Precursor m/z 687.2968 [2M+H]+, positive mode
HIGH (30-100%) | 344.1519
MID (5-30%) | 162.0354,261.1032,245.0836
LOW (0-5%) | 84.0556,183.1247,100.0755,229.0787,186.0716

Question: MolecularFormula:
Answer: C17H18FN5O2
Question: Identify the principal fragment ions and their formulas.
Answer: 344.1519 C17H19FN5O2+; 261.1032 C14H14FN2O2+; 162.0354 C9H5FNO+; 84.0556 C3H6N3+
Question: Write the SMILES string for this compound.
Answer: COC1CC(c2nncn2C)N(C(=O)c2cc3c(F)cccc3[nH]2)C1
Question: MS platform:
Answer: Bruker timsTOF Pro 2
Question: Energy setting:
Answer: stepped 20/40/60 eV
Question: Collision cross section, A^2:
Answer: 245.5
